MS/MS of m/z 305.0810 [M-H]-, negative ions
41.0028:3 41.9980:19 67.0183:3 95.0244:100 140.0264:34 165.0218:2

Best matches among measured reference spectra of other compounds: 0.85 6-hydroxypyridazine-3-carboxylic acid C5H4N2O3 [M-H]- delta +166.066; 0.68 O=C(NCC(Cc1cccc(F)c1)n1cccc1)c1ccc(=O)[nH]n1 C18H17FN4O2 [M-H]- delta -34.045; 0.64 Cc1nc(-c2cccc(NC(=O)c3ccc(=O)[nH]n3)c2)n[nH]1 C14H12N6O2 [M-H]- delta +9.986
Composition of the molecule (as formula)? C14H15ClN4O2
Which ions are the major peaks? 41.9980 CNO-
Key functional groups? urea, benzene ring, aryl chloride
Which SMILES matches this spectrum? Cc1c(Cl)cccc1NC(=O)NCCn1ncccc1=O
Instrument: Orbitrap ID-X
Energy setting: NCE 60%
